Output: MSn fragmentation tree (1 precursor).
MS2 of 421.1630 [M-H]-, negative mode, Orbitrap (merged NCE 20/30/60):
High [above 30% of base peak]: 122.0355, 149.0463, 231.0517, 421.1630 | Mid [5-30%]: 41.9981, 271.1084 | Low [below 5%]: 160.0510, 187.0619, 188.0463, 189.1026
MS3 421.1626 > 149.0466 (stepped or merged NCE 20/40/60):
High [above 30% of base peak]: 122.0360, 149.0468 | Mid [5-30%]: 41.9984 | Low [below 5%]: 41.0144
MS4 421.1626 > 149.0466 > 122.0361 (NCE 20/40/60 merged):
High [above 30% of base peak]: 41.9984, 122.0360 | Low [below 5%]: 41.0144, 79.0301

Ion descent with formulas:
C21H21N6O4- -(C15H16N2O3)-> C6H5N4O- -(CHN)-> C5H4N3O-
FORMULA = C21H22N6O4
SMILES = Cc1ccc(N2CCN(C(=O)CCC(=O)Nc3ccc4[nH]c(=O)[nH]c4n3)CC2=O)cc1
